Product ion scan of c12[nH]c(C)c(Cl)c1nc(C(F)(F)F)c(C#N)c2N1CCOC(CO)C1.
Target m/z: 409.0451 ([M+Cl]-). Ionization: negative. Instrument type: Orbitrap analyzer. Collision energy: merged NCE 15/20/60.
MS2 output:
strong (>30%): 373.0665
medium (5-30%): 272.0077 273.9990 299.0305
weak (<5%): 238.0225 256.9963 258.0040 271.0119 272.9903 273.0156 287.0305 313.0462
